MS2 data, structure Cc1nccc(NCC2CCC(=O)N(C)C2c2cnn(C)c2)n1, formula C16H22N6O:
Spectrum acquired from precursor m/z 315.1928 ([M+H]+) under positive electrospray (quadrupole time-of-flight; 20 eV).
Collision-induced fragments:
>30%: 122.0721 [C6H8N3+], 194.1295 [C10H16N3O+], 206.1295 [C11H16N3O+], 315.1947 [C16H23N6O+]
5-30%: 133.0768 [C8H9N2+], 284.1515 [C15H18N5O+]
<5%: 110.0725 [C5H8N3+], 175.0873 [C10H11N2O+]
Ion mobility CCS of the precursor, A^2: 179.3
